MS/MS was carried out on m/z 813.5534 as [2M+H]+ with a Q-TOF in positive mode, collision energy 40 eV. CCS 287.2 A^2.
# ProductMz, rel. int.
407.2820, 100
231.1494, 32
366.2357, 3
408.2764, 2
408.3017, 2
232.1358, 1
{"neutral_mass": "406.2733", "formula": "C25H34N4O", "fragments": "407.2820 C25H35N4O+, 231.1494 C14H19N2O+", "name": "4-methyl-2-phenyl-1-{4-[4-(propan-2-yl)piperazin-1-yl]benzoyl}piperazine", "smiles": "CC(C)N1CCN(c2ccc(C(=O)N3CCN(C)CC3c3ccccc3)cc2)CC1"}
